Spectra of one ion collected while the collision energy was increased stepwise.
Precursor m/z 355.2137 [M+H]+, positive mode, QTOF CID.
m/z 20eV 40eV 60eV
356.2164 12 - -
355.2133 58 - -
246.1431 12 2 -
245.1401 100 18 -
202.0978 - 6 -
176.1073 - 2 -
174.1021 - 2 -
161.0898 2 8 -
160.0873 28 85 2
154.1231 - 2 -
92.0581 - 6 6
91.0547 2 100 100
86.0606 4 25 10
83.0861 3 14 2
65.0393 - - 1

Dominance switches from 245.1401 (C13H17N4O+) to 91.0547 (C7H7+) across the collision energy range.
FRAGMENTS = 245.1401 C13H17N4O+; 160.0873 C9H10N3+; 91.0547 C7H7+; 86.0606 C4H8NO+; 83.0861 C6H11+
FORMULA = C20H26N4O2
SMILES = CC1(C)CC(C(=O)N2CCOCC2c2ncnn2Cc2ccccc2)C1
